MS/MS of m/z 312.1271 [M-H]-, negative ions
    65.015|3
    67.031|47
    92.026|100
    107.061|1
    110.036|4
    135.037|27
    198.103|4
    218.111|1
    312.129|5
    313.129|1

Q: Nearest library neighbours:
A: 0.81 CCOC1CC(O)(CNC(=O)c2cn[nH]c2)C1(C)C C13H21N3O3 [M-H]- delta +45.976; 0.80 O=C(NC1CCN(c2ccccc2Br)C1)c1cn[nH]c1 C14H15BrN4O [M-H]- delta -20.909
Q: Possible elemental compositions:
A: C10H24ClN5O2S (+1.4 ppm), C16H16FN5O (+1.6 ppm), C10H21ClFN5O3 (+8.6 ppm); 33 CHNOPSFCl formulas within 10 ppm
Q: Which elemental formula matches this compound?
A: C16H16FN5O
Q: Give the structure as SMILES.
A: N#Cc1ccc(N2CCCC(NC(=O)c3cn[nH]c3)C2)c(F)c1
Q: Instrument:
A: Bruker timsTOF Pro 2
Q: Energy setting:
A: 40 eV
Q: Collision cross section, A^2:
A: 182.0
